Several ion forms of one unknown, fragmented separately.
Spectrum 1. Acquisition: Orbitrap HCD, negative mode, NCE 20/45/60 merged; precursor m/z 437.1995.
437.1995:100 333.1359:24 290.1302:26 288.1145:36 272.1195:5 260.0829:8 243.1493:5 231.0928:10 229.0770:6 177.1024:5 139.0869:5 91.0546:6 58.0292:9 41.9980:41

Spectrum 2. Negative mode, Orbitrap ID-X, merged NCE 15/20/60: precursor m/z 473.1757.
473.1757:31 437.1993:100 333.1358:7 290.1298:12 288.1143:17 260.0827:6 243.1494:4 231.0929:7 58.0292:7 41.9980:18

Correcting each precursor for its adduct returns 438.2068 from 437.1995 as [M-H]-, 438.2063 from 473.1757 as [M+Cl]-.
- Write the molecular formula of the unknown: C24H27FN4O3
- Assign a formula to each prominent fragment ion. from the [M-H]- precursor, 177.1024 C10H13N2O-, 139.0869 C7H11N2O-, 91.0546 C7H7-, 58.0292 C2H4NO-, 41.9980 CNO-
- Give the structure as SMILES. O=C(CN1CCC2(CC1)NC(=O)N(Cc1ccc(F)cc1)C2=O)NCCc1ccccc1
